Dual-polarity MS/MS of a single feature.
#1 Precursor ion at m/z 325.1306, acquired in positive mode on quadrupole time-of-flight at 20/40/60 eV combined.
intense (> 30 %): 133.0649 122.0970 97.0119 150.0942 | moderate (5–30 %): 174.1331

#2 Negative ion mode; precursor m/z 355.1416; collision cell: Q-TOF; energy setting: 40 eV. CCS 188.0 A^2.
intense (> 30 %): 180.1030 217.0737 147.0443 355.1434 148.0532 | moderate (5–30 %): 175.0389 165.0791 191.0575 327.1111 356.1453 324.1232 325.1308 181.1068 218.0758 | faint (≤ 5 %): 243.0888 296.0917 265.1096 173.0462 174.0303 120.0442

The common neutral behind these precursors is 356.1495 from 325.1306 as [M+H-CH3OH]+, 356.1489 from 355.1416 as [M-H]-.
1. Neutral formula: C18H20N4O4
2. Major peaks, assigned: from the [M-H]- precursor, 217.0737 C10H9N4O2-, 180.1030 C10H14NO2-, 175.0389 C10H7O3-, 148.0532 C7H6N3O-, 147.0443 C9H7O2-
3. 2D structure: COCc1ccc(C2CCCN2C(=O)c2cnc3c(cnn3C)c2O)o1
